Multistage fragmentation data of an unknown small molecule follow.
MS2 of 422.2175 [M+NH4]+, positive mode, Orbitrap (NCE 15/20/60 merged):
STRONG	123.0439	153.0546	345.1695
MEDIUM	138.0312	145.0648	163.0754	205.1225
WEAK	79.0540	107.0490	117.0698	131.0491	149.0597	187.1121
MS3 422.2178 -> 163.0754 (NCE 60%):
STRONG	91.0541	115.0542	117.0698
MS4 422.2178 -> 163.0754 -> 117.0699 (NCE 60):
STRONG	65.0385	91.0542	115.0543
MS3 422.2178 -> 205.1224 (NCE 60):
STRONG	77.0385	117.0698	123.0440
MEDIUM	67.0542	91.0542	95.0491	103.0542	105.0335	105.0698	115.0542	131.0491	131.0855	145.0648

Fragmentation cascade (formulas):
C22H32NO7+ -(C12H21NO5)-> C10H11O2+ -(CH2O2)-> C9H9+
C22H32NO7+ -(C9H15NO5)-> C13H17O2+
1. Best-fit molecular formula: C22H28O7
2. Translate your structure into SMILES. COc1cc(CCC(CCCCc2ccc(O)c(O)c2)OC(C)=O)cc(O)c1O
